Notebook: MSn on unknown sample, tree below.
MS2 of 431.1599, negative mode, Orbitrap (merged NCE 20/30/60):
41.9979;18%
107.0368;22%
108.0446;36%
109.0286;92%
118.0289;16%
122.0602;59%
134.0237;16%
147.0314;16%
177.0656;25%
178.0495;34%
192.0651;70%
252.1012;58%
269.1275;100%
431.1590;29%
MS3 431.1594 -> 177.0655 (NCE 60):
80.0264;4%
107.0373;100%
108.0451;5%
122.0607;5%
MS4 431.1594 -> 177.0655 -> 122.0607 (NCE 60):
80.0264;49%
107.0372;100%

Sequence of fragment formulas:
C25H23N2O5- -(C16H14O3)-> C9H9N2O2- -(C2HNO)-> C7H8NO-
Which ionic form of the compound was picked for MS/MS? [M-H]-. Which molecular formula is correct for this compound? C25H24N2O5. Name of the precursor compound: EiM08-08788. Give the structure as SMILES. COc1cccc(NC(=O)C(Cc2ccccc2)NC(=O)C2COc3ccccc3O2)c1.
